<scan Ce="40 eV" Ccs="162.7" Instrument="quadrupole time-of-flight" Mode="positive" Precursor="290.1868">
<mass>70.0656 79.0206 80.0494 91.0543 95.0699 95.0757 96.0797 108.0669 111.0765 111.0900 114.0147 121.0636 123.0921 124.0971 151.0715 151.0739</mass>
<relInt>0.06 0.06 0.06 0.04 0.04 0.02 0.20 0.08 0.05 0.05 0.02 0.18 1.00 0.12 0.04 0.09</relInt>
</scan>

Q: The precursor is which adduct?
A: [M+H]+
Q: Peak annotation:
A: 151.0739 C9H11O2+; 121.0636 C8H9O+; 111.0900 C6H11N2+; 108.0669 C6H8N2+; 91.0543 C7H7+; 80.0494 C5H6N+
Q: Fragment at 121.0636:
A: C8H9O+
Q: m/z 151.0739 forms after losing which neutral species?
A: C7H13N3
Q: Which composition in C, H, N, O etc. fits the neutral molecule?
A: C16H23N3O2
Q: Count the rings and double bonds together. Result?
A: 7
Q: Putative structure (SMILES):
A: COc1ccc(OC)c(CNCc2c(C)nn(C)c2C)c1
